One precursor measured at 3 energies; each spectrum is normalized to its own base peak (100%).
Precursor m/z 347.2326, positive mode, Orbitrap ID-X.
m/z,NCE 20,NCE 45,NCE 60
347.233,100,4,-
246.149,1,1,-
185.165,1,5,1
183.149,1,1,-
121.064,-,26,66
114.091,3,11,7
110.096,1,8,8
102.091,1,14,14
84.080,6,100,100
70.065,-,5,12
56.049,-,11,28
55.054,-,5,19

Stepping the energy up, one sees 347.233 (C20H31N2O3+) lose its lead to 84.080 (C5H10N+).
What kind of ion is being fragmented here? [M+H]+. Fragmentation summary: 121.064 C8H9O+, 114.091 C6H12NO+, 102.091 C5H12NO+, 84.080 C5H10N+, 70.065 C4H8N+, 56.049 C3H6N+, 55.054 C4H7+. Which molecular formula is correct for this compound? C20H30N2O3. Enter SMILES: COc1ccc(CCC(=O)N2CCC(N3CCC(OC)C3)CC2)cc1.
